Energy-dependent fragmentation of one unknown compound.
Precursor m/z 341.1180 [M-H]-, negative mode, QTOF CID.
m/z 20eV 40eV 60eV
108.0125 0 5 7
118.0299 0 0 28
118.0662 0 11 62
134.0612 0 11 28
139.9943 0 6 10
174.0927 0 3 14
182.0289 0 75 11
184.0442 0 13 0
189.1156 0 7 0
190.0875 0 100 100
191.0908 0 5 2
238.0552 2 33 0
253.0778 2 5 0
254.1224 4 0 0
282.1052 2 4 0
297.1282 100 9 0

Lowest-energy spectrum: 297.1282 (C14H21N2O3S-) on top. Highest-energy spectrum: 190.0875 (C11H12NO2-) on top.
Formula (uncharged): C15H22N2O5S. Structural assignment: CC(NC(=O)C(C)(C)C(=O)O)c1ccc(S(=O)(=O)N(C)C)cc1. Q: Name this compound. 2-({1-[4-(dimethylsulfamoyl)phenyl]ethyl}carbamoyl)-2,2-dimethylacetic acid.
